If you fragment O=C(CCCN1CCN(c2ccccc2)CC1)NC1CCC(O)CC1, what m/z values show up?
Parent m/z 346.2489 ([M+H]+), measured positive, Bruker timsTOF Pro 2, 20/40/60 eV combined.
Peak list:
LOW ABUNDANCE [≤ 5 %]:
79.0546 [C6H7+] 160.0999 [C10H12N2+]
LESS ABUNDANT [5–30 %]:
81.0702 [C6H9+] 112.0764 [C6H10NO+] 231.1499 [C14H19N2O+]
ABUNDANT [> 30 %]:
86.0604 [C4H8NO+] 184.1338 [C10H18NO2+] 346.2499 [C20H32N3O2+]
CCS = 196.1
